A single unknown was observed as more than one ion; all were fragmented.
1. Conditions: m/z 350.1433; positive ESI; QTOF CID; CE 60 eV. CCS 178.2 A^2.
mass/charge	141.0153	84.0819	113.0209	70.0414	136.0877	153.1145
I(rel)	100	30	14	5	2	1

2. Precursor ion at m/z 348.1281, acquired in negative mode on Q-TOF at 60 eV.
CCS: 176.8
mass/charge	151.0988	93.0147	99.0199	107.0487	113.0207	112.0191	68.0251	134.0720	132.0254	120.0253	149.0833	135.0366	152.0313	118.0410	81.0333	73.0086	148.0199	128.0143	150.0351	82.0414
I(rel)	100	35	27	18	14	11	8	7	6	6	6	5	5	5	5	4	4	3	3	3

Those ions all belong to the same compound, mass 349.1360 from 350.1433 as [M+H]+; 349.1354 from 348.1281 as [M-H]-.
{"formula": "C16H17F2N5O2", "fragments": "from the [M-H]- precursor, 151.0988 C7H11N4-, 113.0207 C6H3F2-, 107.0487 C7H7O-, 99.0199 C3H3N2O2-, 93.0147 C6H2F-", "smiles": "C1CCN(C(=O)CNC(=O)c2ccc(F)cc2F)C(c2nc[nH]n2)C1"}
